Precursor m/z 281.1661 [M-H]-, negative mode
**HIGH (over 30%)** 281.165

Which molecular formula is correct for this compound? C18H22N2O. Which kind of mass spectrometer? Orbitrap ID-X. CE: NCE 20%.
